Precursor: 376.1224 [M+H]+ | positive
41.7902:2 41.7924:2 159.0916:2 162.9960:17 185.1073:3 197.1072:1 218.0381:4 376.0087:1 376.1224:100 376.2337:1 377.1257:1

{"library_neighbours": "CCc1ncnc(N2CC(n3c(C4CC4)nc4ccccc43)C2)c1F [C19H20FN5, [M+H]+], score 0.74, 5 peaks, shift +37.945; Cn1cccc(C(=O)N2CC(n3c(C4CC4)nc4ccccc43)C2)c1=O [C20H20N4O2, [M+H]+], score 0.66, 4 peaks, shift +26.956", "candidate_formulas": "C20H17N5OS (-0.7 ppm), C17H15F2N5O3 (+2.2 ppm), C17H23F2NO2S2 (+3.5 ppm); 51 CHNOPSFCl formulas within 5 ppm", "formula": "C20H17N5OS", "fragments": "218.0381 C10H8N3OS+; 162.9960 C7H3N2OS+", "smiles": "O=C(c1ccc2nsnc2c1)N1CC(n2c(C3CC3)nc3ccccc32)C1", "instrument": "Orbitrap ID-X", "collision_energy": "NCE 20"}
